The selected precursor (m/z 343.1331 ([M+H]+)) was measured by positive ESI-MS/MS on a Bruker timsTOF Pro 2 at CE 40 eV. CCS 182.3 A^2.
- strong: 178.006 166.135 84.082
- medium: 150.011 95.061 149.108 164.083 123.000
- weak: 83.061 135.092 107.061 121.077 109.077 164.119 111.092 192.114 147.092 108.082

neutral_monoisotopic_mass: 342.1247
Formula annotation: C18H19ClN4O
Fragment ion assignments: 178.006 C9H5ClNO+; 166.135 C9H16N3+; 150.011 C8H5ClN+; 95.061 C5H7N2+; 84.082 C5H10N+
Fingerprint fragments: 84.082 = tetrahydropyridinium (piperidine type)
Structure, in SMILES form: Cn1cc(C2CCN(C(=O)c3[nH]c4ccccc4c3Cl)CC2)cn1
